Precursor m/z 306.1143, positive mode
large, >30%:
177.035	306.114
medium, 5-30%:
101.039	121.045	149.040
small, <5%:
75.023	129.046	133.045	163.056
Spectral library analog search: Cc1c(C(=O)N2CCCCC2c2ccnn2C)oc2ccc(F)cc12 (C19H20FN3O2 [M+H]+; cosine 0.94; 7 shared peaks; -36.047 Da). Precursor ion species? [M+H]+. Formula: C16H16FNO4. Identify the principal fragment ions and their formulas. 177.035 C10H6FO2+, 149.040 C9H6FO+, 133.045 C9H6F+, 121.045 C8H6F+, 101.039 C8H5+. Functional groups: amide, benzene ring, morpholine, furan, aryl fluoride. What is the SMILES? Cc1c(C(=O)N2CCOC3COCC32)oc2ccc(F)cc12. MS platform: Bruker timsTOF Pro 2. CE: stepped 20/40/60 eV. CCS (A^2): 165.7.
